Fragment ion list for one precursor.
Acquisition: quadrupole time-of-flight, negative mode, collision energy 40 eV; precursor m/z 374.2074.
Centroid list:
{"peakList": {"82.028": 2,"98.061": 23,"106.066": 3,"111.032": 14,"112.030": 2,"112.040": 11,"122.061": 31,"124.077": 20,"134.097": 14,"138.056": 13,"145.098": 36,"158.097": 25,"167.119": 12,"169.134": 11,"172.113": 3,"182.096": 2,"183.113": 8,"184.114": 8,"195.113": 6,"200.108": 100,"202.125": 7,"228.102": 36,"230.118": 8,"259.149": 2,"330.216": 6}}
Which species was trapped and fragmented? [M-H]-
So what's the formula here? C20H29N3O4
Suggested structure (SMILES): Cc1cc(C)c(N2CC(C(=O)N(CCN(C)C)CC(=O)O)CC2=O)c(C)c1
